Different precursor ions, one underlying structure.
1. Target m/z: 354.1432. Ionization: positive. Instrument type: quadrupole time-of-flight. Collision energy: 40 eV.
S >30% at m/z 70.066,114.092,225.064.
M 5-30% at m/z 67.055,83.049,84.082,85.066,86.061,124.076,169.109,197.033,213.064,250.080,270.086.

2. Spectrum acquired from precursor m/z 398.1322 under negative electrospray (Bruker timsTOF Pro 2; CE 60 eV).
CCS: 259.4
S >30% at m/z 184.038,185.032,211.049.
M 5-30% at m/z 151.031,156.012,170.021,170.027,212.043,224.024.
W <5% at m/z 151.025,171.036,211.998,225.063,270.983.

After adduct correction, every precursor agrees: 353.1359 from 354.1432 as [M+H]+, 353.1340 from 398.1322 as [M+HCOO]-.
{"formula": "C17H18F3N3O2", "fragments": "from the [M+HCOO]- precursor, 212.043 C9H5F3N3-, 211.049 C10H6F3N2-, 185.032 C8H4F3N2-, 184.038 C9H5F3N-, 171.036 C10H4FN2-", "smiles": "c1c(NC2CCN(C3CCOCC3)C2=O)ccc(C#N)c1C(F)(F)F", "name": "4-{[1-(oxan-4-yl)-2-oxopyrrolidin-3-yl]amino}-2-(trifluoromethyl)benzonitrile"}
